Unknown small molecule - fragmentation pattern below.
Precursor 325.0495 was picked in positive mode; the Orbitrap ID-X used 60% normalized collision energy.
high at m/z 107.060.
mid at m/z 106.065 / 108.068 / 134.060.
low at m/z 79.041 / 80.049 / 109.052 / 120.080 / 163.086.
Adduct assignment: [M+H]+. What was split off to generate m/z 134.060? C7H7Cl2NO. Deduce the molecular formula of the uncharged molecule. C15H14Cl2N2O2. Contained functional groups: amide; benzene ring; pyridine; aryl chloride. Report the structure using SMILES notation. CC(Oc1ccc(Cl)cc1Cl)C(=O)NCc1ccncc1. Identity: 2-(2,4-dichlorophenoxy)-N-(pyridin-4-ylmethyl)propanamide.
